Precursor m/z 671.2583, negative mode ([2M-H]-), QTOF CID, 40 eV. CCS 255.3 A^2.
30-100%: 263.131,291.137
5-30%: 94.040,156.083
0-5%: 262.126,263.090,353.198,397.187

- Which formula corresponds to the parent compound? C17H16N6O2
- Unsaturation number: 13
- Report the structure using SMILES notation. Cc1c(C(=O)O)nnn1-c1cccc2c1CCN(c1cnccn1)C2
